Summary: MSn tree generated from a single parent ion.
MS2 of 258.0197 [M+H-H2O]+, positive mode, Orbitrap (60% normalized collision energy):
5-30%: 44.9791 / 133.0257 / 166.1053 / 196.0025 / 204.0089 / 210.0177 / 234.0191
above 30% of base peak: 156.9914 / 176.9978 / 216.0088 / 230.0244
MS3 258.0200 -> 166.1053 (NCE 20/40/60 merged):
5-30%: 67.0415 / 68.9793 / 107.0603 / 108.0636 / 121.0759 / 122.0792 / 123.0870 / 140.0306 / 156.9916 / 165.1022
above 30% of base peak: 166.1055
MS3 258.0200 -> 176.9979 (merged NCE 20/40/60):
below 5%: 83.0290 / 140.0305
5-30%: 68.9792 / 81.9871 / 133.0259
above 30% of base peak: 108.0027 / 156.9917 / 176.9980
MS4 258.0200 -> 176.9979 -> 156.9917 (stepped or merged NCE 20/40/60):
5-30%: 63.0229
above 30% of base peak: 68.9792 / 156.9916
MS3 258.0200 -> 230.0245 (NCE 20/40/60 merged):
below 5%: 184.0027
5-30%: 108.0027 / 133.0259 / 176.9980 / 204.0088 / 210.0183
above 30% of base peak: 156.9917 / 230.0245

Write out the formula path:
C11H7F3NOS+ -(CO)-> C10H7F3NS+
Formula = C11H8F3NO2S
Smiles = O=C(O)CCc1nc2cc(C(F)(F)F)ccc2s1
Name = 3-[5-(trifluoromethyl)-1,3-benzothiazol-2-yl]propanoic acid
